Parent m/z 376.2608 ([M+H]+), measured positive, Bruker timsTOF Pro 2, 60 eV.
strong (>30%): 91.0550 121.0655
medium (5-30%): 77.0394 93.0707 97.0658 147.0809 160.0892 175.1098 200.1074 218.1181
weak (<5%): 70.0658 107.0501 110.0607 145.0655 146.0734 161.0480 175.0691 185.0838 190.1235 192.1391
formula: C21H33N3O3
smiles: C(=O)(NCC1(N(C)C)CCOCC1)N1CCCC1Cc1ccccc1OC
